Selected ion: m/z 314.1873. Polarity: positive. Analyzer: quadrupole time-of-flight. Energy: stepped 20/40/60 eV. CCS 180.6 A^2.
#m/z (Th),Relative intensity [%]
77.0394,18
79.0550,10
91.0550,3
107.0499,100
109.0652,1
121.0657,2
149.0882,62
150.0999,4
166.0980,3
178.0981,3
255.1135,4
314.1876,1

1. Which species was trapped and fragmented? [M+H]+
2. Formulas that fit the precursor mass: C17H28ClNO2 (-2.7 ppm), C18H23N3O2 (+3.2 ppm), C14H29ClFNO3 (-6.3 ppm), C15H24F5N (-9.2 ppm); 26 CHNOPSFCl formulas within 10 ppm
3. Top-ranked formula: C18H23N3O2
4. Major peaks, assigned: 255.1135 C15H15N2O2+, 166.0980 C8H12N3O+, 107.0499 C7H7O+, 91.0550 C7H7+, 79.0550 C6H7+, 77.0394 C6H5+
5. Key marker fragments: 91.0550 = benzyl/tropylium; 77.0394 = phenyl
6. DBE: 9
7. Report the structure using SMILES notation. C1CC1c1cc(C(=O)NCc2ccccc2OC(C)C)nn1C
8. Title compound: 5-cyclopropyl-1-methyl-N-{[2-(propan-2-yloxy)phenyl]methyl}-1H-pyrazole-3-carboxamide
